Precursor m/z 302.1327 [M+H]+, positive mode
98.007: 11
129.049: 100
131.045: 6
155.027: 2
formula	C16H19N3OS
precursor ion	C16H20N3OS+
groups	urea, benzene ring, thiazole
smiles	C1(CNC(=O)N(C)Cc2cscn2)(c2ccccc2)CC1
instrument	Bruker timsTOF Pro 2
collision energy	20 eV
ccs	168.8
